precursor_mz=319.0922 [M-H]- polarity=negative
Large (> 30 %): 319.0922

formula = C14H11F3N6
instrument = Orbitrap ID-X
collision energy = NCE 20
